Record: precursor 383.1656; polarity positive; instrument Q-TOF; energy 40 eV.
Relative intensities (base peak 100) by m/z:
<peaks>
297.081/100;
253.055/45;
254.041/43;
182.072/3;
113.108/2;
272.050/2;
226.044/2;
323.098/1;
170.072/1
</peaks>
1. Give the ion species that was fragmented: [M+H]+
2. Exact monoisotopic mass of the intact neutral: 382.1576
3. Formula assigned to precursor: C19H23N6OS+
4. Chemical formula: C19H22N6OS
5. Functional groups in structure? amide, secondary amine, tertiary amine, benzene ring, piperazine, pyrazole, thiazole
6. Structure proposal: O=C(NCCN1CCNCC1)c1csc(-c2cnn(-c3ccccc3)c2)n1
